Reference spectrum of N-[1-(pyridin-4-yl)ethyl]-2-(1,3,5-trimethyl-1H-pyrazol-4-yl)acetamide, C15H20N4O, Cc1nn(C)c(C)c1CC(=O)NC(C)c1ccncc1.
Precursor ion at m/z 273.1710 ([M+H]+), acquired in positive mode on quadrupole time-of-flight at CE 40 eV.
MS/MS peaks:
minor, ≤ 5 %: 121.0765 [C7H9N2+], 94.0660 [C6H8N+] | moderate, 5–30 %: 106.0659 [C7H8N+], 80.0499 [C5H6N+] | major, > 30 %: 123.0925 [C7H11N2+]
